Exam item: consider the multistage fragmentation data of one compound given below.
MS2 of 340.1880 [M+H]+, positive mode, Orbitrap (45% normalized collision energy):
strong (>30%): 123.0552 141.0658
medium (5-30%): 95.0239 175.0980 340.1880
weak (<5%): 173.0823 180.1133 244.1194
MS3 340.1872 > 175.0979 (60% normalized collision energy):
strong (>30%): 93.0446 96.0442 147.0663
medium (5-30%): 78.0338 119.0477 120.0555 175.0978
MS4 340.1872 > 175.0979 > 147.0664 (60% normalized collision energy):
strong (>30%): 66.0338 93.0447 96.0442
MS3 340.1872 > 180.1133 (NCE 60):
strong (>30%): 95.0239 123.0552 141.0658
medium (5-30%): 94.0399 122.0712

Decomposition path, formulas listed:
C17H22N7O+ -(C8H11N3O)-> C9H11N4+ -(C2H4)-> C7H7N4+
C17H22N7O+ -(C8H8N4)-> C9H14N3O+
Question: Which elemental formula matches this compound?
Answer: C17H21N7O
Question: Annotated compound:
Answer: (1-ethyl-1H-pyrazol-3-yl)(4-[1,2,4]triazolo[4,3-a]pyridin-3-yl-1,4-diazepan-1-yl)methanone
Question: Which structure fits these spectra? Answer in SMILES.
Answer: CCn1ccc(C(=O)N2CCCN(c3nnc4ccccn34)CC2)n1
